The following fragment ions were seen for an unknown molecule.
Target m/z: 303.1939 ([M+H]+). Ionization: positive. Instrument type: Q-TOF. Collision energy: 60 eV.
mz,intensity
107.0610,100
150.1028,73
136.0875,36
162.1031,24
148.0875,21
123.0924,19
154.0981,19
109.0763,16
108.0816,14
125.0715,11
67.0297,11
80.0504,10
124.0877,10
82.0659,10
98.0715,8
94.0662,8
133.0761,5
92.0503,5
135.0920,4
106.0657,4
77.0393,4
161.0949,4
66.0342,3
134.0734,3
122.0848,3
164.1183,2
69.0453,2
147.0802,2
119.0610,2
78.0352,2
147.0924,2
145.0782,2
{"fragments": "162.1031 C9H12N3+; 150.1028 C8H12N3+; 148.0875 C8H10N3+; 136.0875 C7H10N3+; 107.0610 C6H7N2+", "formula": "C15H22N6O", "rdbe": "8", "smiles": "Cc1nc(C)nn1CC1CN(c2nc(C)cc(C)n2)CCO1"}
